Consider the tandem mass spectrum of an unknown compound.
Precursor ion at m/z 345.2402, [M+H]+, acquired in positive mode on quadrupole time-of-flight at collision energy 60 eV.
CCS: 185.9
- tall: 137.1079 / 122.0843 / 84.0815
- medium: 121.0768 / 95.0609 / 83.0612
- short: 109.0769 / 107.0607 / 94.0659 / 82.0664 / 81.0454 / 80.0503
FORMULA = C18H28N6O
GROUPS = amide, tertiary amine, piperidine, pyrazole
SMILES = CNC(=O)c1ccn(C2CCCN(Cc3c[nH]nc3C(C)(C)C)C2)n1
NAME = 1-{1-[(3-tert-butyl-1H-pyrazol-4-yl)methyl]piperidin-3-yl}-N-methyl-1H-pyrazole-3-carboxamide
